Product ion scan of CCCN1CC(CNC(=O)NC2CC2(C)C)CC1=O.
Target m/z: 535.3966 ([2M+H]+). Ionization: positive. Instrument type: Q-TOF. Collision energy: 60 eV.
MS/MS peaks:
69.0697	9	C5H9+
72.0802	3	C4H10N+
86.0963	100	C5H12N+
96.0443	5	C5H6NO+
98.0603	11	C5H8NO+
100.0756	3	C5H10NO+
138.0917	3	C8H12NO+
140.1075	22	C8H14NO+
141.0660	7	C6H9N2O2+
157.1343	70	C8H17N2O+
183.1136	96	C9H15N2O2+
